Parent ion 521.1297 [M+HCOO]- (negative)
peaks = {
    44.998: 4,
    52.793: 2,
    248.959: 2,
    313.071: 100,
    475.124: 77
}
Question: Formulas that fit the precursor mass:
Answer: C17H17FN10O6 (-0.3 ppm), C23H24O11 (-0.8 ppm), C20H24N6O4S2 (+3.0 ppm), C20H25ClN8S2 (-3.6 ppm), C13H25FN6O10S (-4.6 ppm); 195 CHNOPSFCl formulas within 5 ppm
Question: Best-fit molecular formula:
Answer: C23H24O11
Question: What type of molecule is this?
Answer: Phenylpropanoids and polyketides / Flavonoids
Question: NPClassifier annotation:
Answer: Shikimates and Phenylpropanoids > Flavonoids
Question: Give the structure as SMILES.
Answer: c12cc(OC3OC(CO)C(O)C(O)C3O)c(OC)c(O)c1c(=O)cc(-c1ccc(OC)cc1)o2
Question: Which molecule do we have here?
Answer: linaroside
Question: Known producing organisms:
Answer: Linaria sessilis, Linaria kokanica and 2 more
Question: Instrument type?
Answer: Orbitrap ID-X
Question: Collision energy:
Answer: NCE 20
